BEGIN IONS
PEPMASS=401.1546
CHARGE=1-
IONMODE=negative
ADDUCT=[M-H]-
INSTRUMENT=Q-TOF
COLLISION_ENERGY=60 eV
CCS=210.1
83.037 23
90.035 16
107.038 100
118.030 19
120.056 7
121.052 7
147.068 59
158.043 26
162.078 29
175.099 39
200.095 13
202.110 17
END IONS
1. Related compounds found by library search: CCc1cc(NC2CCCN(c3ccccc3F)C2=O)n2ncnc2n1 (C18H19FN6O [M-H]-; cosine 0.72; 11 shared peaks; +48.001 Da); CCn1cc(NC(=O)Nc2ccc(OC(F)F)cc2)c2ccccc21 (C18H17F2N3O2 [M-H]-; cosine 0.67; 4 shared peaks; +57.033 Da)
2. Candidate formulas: C19H20F2N6O2 (+0.7 ppm), C17H25F2N4O3P (-3.4 ppm), C24H20F2N4 (-9.3 ppm); 131 CHNOPSFCl formulas within 10 ppm
3. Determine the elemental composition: C19H20F2N6O2
4. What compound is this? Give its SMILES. CCc1cc(NC2CCCN(c3ccc(OC(F)F)cc3)C2=O)n2ncnc2n1
